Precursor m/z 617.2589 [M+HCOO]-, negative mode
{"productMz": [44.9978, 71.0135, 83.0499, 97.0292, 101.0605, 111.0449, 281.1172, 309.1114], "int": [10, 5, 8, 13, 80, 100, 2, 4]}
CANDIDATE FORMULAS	C23H45Cl2F3N2O6 (0.0 ppm), C31H40O10 (-2.5 ppm), C19H38ClF5N8O4 (-3.1 ppm); 232 CHNOPSFCl formulas within 5 ppm
FORMULA	C31H40O10
PRECURSOR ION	C32H41O12-
FRAGMENTS	309.1114 C19H17O4-, 111.0449 C6H7O2-, 101.0605 C5H9O2-, 97.0292 C5H5O2-, 83.0499 C5H7O-, 71.0135 C3H3O2-, 44.9978 CHO2-
GROUPS	ester, ketone, alcohol, furan, epoxide, steroid-type tetracycle
SMILES	CCC(C)C(=O)OC1CC(O)C23C4OCC5(C(O)CC2C1(C)C(O)O4)C3C(=O)CC1(C)C(c2ccoc2)CC2OC215
INSTRUMENT	Orbitrap ID-X
COLLISION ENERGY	NCE 60
